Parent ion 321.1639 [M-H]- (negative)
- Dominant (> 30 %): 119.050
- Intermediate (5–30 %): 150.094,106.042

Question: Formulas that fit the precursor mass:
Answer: C17H26N2O2S (-1.0 ppm), C25H22 (-3.0 ppm), C14H24F6O (-6.1 ppm), C14H25ClF2N4 (-7.5 ppm), C13H26N2O7 (-8.8 ppm); 29 CHNOPSFCl formulas within 10 ppm
Question: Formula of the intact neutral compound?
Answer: C17H26N2O2S
Question: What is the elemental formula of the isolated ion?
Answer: C17H25N2O2S-
Question: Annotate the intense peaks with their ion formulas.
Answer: 150.094 C9H12NO-, 119.050 C8H7O-, 106.042 C7H6O-
Question: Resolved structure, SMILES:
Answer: C1CC(SC)CC1N(C)C(=O)NCCCc1ccc(O)cc1
Question: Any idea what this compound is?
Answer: 1-[3-(4-hydroxyphenyl)propyl]-3-methyl-3-[3-(methylsulfanyl)cyclopentyl]urea
Question: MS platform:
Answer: Bruker timsTOF Pro 2
Question: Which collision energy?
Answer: 60 eV
Question: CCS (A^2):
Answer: 196.1
